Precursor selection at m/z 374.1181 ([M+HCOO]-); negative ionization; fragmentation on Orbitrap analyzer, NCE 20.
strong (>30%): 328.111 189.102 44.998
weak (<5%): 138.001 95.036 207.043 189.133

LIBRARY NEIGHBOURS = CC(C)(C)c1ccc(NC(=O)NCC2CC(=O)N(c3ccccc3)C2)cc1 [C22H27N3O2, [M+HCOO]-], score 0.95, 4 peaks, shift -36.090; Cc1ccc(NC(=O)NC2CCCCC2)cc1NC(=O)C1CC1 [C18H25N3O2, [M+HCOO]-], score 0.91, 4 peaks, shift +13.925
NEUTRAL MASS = 329.1198
FORMULA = C17H19N3O2S
FRAGMENTS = 328.111 C17H18N3O2S-
SMILES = CC(=O)N1CCc2ccc(NC(=O)NCc3cccs3)cc2C1
